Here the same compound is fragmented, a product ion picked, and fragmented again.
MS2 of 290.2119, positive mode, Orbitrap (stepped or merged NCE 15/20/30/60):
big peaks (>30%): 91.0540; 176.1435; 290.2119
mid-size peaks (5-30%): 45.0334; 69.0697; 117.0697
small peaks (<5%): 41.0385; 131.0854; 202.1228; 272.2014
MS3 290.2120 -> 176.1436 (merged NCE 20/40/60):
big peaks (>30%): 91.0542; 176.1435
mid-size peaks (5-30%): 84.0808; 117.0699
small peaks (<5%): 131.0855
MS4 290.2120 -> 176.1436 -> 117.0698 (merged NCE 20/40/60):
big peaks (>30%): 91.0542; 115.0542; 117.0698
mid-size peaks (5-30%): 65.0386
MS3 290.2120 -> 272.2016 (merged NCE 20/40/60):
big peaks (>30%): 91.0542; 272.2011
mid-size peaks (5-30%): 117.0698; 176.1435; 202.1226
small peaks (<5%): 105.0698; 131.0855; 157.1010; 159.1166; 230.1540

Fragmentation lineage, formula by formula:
C18H28NO2+ -(C6H10O2)-> C12H18N+ -(C3H9N)-> C9H9+
C18H28NO2+ -(H2O)-> C18H26NO+
Question: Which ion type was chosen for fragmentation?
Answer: [M+H]+
Question: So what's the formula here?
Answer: C18H27NO2
Question: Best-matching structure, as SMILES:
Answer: CC(C)C(O)CC(=O)N1CCC(Cc2ccccc2)CC1
